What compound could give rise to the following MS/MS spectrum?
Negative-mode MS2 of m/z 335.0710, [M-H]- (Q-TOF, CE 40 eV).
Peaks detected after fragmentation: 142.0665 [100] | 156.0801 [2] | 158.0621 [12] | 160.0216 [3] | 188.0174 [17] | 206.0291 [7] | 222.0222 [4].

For [M-H]- the neutral molecule weighs 335.0710 + 1.0073 = 336.0783.
Formula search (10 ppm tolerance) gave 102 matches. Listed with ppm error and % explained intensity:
C13H10F2N6O3 +0.1 ppm, 100%
C15H16N2O5S +0.8 ppm, 100%
C14H14FN4O3P -1.4 ppm, 100%
C16H18ClN2O2P -3.5 ppm, 100%
Both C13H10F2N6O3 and C15H16N2O5S rationalize the MS/MS pattern to the same extent, and the correct formula is C15H16N2O5S (+0.8 ppm, RDBE 9).
Interpretation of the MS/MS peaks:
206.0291 C10H8NO2S-, loss of C5H7NO3
188.0174 C10H6NOS-, loss of C5H9NO4
160.0216 C9H6NS-, loss of C6H9NO5
142.0665 C10H8N-, loss of C5H7NO5S
Matched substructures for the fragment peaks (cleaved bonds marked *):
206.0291 *S(=O)(=O)c1c(C)ccc2ncccc12
142.0665 *c1c(C)ccc2ncccc12
The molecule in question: 4-[(6-methylquinolin-5-yl)sulfonyl]morpholine-3-carboxylic acid (C15H16N2O5S), SMILES O=C(O)C1COCCN1S(=O)(=O)c1c(C)ccc2ncccc12.
